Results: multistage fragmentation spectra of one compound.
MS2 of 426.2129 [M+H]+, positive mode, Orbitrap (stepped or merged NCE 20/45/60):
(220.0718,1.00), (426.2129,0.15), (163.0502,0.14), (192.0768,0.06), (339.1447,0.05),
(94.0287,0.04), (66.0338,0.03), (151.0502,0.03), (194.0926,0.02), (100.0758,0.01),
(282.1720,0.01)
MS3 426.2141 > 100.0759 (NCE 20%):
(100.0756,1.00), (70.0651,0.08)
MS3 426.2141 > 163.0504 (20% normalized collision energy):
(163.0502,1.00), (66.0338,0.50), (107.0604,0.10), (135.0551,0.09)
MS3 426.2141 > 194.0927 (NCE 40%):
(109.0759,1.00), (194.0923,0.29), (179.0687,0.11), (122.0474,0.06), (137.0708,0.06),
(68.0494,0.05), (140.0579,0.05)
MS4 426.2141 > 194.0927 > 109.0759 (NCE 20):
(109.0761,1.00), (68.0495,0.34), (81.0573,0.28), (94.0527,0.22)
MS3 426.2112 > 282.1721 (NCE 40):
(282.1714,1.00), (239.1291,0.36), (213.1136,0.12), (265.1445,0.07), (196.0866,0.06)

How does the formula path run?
C22H28N5O4+ -(C17H18N4O3)-> C5H10NO+
C22H28N5O4+ -(C14H21N3O2)-> C8H7N2O2+
C22H28N5O4+ -(C13H16N2O2)-> C9H12N3O2+
formula	C22H27N5O4
smiles	Cn1c(=O)c2cc(C(=O)Nc3ccc(CCN4CCOCC4)cc3)n(C)c2n(C)c1=O
